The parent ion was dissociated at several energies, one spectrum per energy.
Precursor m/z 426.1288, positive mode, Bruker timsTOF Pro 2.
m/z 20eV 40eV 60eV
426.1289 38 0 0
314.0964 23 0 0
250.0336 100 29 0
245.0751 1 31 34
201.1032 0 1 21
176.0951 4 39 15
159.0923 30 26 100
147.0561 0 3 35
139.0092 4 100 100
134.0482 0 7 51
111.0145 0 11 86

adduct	[M+H]+
fragments	250.0336 C12H9FNO2S+; 139.0092 C6H5NOS+
formula	C22H20FN3O3S
smiles	Cc1nc(COc2ccc(F)cc2)sc1C(=O)Nc1ccccc1N1CCCC1=O
